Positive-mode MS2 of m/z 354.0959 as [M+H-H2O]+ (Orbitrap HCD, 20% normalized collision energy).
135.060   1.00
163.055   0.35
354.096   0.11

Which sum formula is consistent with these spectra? C20H18FNO3S. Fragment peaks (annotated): 163.055 C10H8FO+; 135.060 C9H8F+. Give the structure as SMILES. C1CC1(C(=O)NCC(O)c1ccc(-c2ccco2)s1)c1ccc(F)cc1.
